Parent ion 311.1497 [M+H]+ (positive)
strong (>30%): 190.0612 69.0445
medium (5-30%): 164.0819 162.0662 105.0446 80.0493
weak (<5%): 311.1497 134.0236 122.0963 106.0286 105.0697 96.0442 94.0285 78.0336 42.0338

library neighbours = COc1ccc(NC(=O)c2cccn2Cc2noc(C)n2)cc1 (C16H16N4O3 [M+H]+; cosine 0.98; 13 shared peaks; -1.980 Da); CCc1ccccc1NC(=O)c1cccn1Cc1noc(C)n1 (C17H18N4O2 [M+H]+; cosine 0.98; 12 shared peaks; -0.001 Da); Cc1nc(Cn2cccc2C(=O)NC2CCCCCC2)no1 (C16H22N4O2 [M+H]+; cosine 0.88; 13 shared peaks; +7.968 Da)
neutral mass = 310.1430
candidate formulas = C17H26OS2 (-0.3 ppm), C17H18N4O2 (-1.8 ppm), C10H15FN10O (+3.2 ppm), C14H27FO2S2 (-4.0 ppm); 18 CHNOPSFCl formulas within 5 ppm
formula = C17H18N4O2
rdbe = 11
groups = amide, benzene ring
smiles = Cc1cc(C)cc(NC(=O)c2cccn2Cc2noc(C)n2)c1
instrument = Orbitrap ID-X
collision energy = stepped or merged NCE 15/20/60
